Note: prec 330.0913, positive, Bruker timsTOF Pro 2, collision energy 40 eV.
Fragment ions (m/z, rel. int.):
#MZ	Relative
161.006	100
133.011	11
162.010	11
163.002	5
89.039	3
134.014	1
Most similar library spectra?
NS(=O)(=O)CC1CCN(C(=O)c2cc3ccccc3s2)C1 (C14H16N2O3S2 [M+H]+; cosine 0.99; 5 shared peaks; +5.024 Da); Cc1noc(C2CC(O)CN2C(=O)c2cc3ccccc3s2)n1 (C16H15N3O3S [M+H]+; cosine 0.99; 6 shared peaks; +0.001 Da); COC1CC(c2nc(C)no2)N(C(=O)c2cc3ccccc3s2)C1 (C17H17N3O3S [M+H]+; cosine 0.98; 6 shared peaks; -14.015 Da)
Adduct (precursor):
[M+H]+
Proposed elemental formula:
C16H15N3O3S
State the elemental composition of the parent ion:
C16H16N3O3S+
Fragment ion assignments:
161.006 C9H5OS+, 133.011 C8H5S+
What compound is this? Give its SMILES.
n1nc(C)oc1C1COCCN1C(=O)c1cc2ccccc2s1
